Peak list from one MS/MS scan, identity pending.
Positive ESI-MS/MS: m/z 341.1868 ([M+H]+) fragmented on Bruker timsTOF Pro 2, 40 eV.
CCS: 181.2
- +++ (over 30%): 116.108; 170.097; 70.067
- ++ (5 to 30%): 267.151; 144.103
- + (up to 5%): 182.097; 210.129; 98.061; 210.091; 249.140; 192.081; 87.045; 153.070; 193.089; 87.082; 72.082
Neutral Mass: 340.1787
Precursor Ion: C20H25N2O3+
Fragments: 170.097 C12H12N+, 116.108 C6H14NO+, 70.067 C4H8N+
Formula: C20H24N2O3
Rdbe: 10
Groups: ester; amide; secondary amine; benzene ring
Smiles: CCOC(=O)C(C)(C)NCC(=O)Nc1ccccc1-c1ccccc1
Name: ethyl 2-{[({[1,1'-biphenyl]-2-yl}carbamoyl)methyl]amino}-2-methylpropanoate
